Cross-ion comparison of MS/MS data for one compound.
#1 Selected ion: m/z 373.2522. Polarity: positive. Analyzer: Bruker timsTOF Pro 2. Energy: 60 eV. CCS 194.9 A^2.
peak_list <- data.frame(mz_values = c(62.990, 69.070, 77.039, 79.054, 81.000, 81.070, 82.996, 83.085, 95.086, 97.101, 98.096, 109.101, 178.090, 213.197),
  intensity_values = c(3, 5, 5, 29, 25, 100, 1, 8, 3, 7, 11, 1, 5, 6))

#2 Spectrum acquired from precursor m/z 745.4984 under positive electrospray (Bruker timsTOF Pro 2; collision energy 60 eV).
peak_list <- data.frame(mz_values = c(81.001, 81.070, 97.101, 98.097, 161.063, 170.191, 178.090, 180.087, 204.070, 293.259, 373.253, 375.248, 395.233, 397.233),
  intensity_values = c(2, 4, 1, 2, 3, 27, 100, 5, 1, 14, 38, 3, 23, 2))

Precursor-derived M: 372.2449 from 373.2522 as [M+H]+, 372.2456 from 745.4984 as [2M+H]+.
FORMULA: C19H36N2O3S
FRAGMENTS: from the [M+H]+ precursor, 98.096 C6H12N+, 83.085 C6H11+, 81.070 C6H9+, 81.000 CH5O2S+, 79.054 C6H7+
SMILES: CC1CC(CCNC(=O)NC2CCCC(S(C)(=O)=O)C2)CC(C)(C)C1
